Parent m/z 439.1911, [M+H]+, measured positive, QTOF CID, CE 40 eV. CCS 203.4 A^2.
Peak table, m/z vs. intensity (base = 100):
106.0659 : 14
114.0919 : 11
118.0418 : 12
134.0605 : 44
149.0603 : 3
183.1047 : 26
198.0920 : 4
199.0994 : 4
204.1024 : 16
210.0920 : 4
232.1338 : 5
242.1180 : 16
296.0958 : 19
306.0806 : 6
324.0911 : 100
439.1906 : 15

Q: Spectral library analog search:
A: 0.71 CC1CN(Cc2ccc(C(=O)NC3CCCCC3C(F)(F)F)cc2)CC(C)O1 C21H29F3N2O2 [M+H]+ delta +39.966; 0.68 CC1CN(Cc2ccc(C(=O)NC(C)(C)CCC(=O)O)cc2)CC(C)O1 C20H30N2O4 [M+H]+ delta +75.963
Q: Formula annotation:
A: C21H30N2O6S
Q: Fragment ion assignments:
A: 324.0911 C15H18NO5S+; 296.0958 C14H18NO4S+; 242.1180 C15H16NO2+; 204.1024 C12H14NO2+; 134.0605 C8H8NO+; 118.0418 C8H6O+; 114.0919 C6H12NO+; 106.0659 C7H8N+
Q: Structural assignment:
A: COC(=O)C1(NC(=O)c2ccc(CN3CC(C)OC(C)C3)cc2)CCS(=O)(=O)CC1
